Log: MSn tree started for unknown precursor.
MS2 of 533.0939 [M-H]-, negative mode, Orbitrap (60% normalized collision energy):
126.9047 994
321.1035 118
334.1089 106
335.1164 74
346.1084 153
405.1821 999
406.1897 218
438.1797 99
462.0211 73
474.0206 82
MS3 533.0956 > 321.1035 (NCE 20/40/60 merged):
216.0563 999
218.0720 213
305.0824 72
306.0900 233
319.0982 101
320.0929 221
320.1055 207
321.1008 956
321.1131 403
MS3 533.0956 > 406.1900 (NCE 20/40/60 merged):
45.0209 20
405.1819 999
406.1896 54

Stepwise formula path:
C25H22IN6- -(C5H11IN)-> C20H11N5-
C25H22IN6- -(I)-> C25H22N6-
Formula	C25H23IN6
Smiles	CN1CCN(c2ccc3nc(-c4ccc5nc(-c6ccccc6I)[nH]c5c4)[nH]c3c2)CC1
Name	ortho-iodoHoechst 33258
